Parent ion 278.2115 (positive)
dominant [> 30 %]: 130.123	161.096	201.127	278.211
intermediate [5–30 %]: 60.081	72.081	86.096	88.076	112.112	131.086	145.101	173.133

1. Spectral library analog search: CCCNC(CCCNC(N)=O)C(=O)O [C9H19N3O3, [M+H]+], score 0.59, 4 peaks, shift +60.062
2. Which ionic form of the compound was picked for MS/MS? [M+H]+
3. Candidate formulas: C17H27NO2 (+0.2 ppm), C10H27N7S (-2.3 ppm), C12H28ClN5 (+3.2 ppm), C14H28FNO3 (-4.0 ppm)
4. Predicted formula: C17H27NO2
5. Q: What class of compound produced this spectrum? Indanes
6. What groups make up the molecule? alcohol; secondary amine; benzene ring
7. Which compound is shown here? Zenidolol
8. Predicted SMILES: Cc1ccc(OCC(O)C(C)NC(C)C)c2c1CCC2
9. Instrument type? Orbitrap ID-X
10. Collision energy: 30% (normalized)
